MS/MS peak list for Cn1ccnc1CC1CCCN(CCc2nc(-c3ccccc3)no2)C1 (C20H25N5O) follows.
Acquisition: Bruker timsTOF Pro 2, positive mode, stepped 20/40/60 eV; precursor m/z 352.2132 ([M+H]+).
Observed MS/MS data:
352.2125 653 C20H26N5O+
192.1519 999 C11H18N3+
181.1570 45
180.1498 36 C10H18N3+
135.0939 57 C8H11N2+
121.0782 69 C7H9N2+
110.0967 556 C7H12N+
96.0812 147 C6H10N+
95.0611 57 C5H7N2+
